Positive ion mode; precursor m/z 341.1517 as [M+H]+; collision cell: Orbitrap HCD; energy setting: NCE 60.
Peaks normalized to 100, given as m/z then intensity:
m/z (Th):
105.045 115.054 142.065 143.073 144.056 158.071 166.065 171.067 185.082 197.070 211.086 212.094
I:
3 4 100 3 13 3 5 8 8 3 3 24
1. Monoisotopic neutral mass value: 340.1436
2. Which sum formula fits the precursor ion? C20H17N6+
3. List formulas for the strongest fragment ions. 212.094 C11H10N5+; 197.070 C10H7N5+; 143.073 C10H9N+; 142.065 C10H8N+
4. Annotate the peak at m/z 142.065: C10H8N+
5. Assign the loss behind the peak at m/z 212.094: C9H7N
6. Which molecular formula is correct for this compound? C20H16N6
7. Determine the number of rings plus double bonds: 16
8. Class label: Organoheterocyclic compounds / Quinolines and derivatives
9. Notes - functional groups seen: benzene ring; pyridine; imidazole; pyrazole
10. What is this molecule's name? NVP-BVU972
11. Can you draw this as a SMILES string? Cn1cc(-c2ccc3ncc(Cc4ccc5ncccc5c4)n3n2)cn1
